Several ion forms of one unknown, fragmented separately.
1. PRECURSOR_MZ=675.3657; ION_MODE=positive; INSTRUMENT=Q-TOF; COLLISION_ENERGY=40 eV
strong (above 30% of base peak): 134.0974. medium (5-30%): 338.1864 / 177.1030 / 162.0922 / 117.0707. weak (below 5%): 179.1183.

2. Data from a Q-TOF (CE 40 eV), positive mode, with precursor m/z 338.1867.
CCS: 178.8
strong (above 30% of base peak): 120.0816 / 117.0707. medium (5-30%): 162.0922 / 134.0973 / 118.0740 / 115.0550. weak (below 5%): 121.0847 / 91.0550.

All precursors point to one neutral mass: 337.1792 from 675.3657 as [2M+H]+, 337.1794 from 338.1867 as [M+H]+.
formula: C20H23N3O2
fragments: from the [2M+H]+ precursor, 338.1864 C20H24N3O2+; 177.1030 C10H13N2O+; 162.0922 C10H12NO+; 134.0974 C9H12N+; 117.0707 C9H9+
smiles: CC(=O)Nc1cccc(C(C)NC(=O)NC2Cc3ccccc3C2)c1
